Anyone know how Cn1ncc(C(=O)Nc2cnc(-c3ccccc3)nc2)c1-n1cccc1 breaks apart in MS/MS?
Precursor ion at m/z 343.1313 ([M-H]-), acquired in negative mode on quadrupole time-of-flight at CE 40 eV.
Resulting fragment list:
Peak m/z	Height	Annotation
64.006	41
65.998	12
66.035	57	C4H4N-
79.030	98	C4H3N2-
146.072	4	C8H8N3-
170.072	19	C10H8N3-
196.051	34	C11H6N3O-
219.068	100
233.067	3	C13H7N5-
233.071	3
248.095	4
343.132	3
